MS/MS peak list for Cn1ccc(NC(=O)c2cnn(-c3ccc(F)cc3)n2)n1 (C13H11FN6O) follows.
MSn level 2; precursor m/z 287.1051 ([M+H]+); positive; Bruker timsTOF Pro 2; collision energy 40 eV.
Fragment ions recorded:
BIG PEAKS (>30%): m/z 107.0298,134.0407,190.0418,269.0952
MID-SIZE PEAKS (5-30%): m/z 135.0367
SMALL PEAKS (<5%): m/z 83.0301,133.0513,214.0788
